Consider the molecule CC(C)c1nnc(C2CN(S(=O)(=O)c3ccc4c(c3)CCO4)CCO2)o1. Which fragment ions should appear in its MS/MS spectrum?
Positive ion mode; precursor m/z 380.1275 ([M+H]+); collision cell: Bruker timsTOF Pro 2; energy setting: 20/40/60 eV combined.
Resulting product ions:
- 119.050 | 1.00 C8H7O+
- 380.128 | 0.99 C17H22N3O5S+
- 183.012 | 0.62 C8H7O3S+
- 135.045 | 0.41
- 91.055 | 0.34 C7H7+
- 196.109 | 0.06 C9H14N3O2+
- 139.088 | 0.05 C7H11N2O+
- 185.009 | 0.04
